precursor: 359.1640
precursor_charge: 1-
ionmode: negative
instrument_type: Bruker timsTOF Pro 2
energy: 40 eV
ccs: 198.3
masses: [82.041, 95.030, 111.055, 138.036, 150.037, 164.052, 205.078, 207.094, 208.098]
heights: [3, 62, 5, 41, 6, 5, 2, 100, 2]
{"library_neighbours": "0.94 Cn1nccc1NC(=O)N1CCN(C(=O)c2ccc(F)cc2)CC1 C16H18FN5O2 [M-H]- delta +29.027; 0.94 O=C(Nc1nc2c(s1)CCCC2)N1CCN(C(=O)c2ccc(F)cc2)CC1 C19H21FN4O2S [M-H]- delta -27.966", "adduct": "[M-H]-", "candidate_formulas": "C17H21FN6O2 (+0.8 ppm), C16H26ClFN4O2 (-4.3 ppm), C18H30FO2PS (+6.8 ppm), C14H22F6N4 (-10.0 ppm); 68 CHNOPSFCl formulas within 10 ppm", "formula": "C17H21FN6O2", "smiles": "C(=O)(c1ccc(F)cc1)N1CCN(C(=O)NC(C)c2ncnn2C)CC1", "name": "4-(4-fluorobenzoyl)-N-[1-(1-methyl-1H-1,2,4-triazol-5-yl)ethyl]piperazine-1-carboxamide"}
